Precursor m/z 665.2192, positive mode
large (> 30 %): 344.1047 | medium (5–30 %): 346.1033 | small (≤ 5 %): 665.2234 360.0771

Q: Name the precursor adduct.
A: [2M+Na]+
Q: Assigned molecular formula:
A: C15H19N3O3S
Q: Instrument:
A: Bruker timsTOF Pro 2
Q: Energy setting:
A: 20 eV
Q: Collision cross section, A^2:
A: 245.6
